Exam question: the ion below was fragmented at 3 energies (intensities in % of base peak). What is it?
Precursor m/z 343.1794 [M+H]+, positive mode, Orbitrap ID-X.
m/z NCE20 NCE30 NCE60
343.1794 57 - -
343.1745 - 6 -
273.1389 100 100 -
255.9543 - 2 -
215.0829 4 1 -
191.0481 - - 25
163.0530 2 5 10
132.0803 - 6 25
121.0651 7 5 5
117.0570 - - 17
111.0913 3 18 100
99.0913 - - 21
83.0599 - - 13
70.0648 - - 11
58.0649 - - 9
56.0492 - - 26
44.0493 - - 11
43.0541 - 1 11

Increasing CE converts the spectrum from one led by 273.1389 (C11H21N4O2S+) to one led by 111.0913 (C6H11N2+).
Formula: C15H26N4O3S
Smiles: CC(C)C(=O)N1CCCN(S(=O)(=O)c2cn(CC)c(C)n2)CC1
